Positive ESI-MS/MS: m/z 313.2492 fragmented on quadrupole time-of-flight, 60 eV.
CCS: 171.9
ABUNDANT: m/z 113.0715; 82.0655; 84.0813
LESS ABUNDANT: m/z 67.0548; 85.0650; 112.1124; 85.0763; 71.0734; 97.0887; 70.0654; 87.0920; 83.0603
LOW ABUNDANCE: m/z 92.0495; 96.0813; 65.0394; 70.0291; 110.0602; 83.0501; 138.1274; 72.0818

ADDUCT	[M+H]+
FORMULA	C17H32N2O3
SMILES	CC(C)C(OCC1CCCO1)C(=O)N1CC(C)C(N(C)C)C1
